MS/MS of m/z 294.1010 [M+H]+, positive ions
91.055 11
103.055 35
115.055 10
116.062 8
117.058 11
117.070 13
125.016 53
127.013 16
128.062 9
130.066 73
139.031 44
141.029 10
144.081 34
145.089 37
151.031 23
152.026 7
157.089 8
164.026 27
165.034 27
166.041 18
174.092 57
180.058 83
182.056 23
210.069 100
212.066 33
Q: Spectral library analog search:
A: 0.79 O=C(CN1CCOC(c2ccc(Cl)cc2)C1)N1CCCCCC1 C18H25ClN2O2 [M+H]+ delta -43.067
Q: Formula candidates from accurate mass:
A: C14H16ClN3O2 (+2.1 ppm), C12H21ClNO3P (-3.5 ppm), C11H20Cl2F3N (+4.2 ppm), C7H18F2N3O5P (-5.1 ppm); 39 CHNOPSFCl formulas within 10 ppm
Q: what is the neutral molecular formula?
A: C14H16ClN3O2
Q: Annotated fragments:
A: 210.069 C11H13ClNO+, 180.058 C10H11ClN+, 174.092 C11H12NO+, 130.066 C9H8N+, 125.016 C7H6Cl+
Q: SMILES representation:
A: Cc1nnc(CN2CCOC(c3ccc(Cl)cc3)C2)o1
Q: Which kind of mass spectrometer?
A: Bruker timsTOF Pro 2
Q: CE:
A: 40 eV
Q: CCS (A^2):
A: 170.7
